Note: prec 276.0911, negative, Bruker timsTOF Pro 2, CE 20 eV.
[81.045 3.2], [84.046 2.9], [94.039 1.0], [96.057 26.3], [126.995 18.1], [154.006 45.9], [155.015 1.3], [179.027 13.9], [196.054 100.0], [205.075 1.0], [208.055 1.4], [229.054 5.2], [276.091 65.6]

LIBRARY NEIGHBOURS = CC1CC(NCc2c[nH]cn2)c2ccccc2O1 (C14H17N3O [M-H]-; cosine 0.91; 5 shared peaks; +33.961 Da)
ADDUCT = [M-H]-
NEUTRAL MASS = 277.0982
FORMULA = C14H16ClN3O
PRECURSOR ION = C14H15ClN3O-
SMILES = n1cc[nH]c1CNC1CCCOc2cc(Cl)ccc21
